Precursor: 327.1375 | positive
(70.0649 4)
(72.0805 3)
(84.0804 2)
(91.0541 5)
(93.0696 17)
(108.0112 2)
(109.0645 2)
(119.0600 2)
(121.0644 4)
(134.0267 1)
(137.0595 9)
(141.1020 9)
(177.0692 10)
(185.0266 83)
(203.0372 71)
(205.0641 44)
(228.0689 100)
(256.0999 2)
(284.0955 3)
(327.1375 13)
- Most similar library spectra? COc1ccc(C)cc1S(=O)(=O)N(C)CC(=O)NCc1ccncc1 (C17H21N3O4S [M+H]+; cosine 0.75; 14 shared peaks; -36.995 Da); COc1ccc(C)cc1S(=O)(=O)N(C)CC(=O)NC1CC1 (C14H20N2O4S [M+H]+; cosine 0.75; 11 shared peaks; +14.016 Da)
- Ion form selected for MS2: [M+H]+
- Predicted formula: C15H22N2O4S
- Compound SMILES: C(=O)(CN(C)S(=O)(=O)c1cc(C)ccc1OC)N1CCCC1
- Instrument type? Orbitrap ID-X
- Which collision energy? NCE 30%
